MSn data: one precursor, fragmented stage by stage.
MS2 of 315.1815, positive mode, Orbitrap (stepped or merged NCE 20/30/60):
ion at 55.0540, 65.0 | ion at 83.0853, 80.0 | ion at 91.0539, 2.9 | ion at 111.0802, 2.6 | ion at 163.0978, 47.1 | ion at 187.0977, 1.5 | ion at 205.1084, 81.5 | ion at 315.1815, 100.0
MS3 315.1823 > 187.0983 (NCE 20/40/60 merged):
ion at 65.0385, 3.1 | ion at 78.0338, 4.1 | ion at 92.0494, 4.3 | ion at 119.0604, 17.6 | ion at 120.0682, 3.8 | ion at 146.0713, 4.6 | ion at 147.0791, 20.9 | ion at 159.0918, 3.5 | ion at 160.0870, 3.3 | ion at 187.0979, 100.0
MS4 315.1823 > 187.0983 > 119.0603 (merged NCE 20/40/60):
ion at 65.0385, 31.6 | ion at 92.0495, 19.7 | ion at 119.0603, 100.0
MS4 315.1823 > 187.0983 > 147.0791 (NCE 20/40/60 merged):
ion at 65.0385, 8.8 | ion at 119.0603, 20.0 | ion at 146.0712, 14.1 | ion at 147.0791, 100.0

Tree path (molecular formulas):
C17H23N4O2+ -(C7H12O2)-> C10H11N4+ -(C3H4N2)-> C7H7N2+
C17H23N4O2+ -(C7H12O2)-> C10H11N4+ -(C2H2N)-> C8H9N3+
adduct	[M+H]+
formula	C17H22N4O2
name	N-[4,6-DIMETHYL-3-(5-METHYL-1,2,4-OXADIAZOL-3-YL)PYRIDIN-2-YL]CYCLOHEXANECARBOXAMIDE
smiles	Cc1cc(C)c(-c2noc(C)n2)c(NC(=O)C2CCCCC2)n1
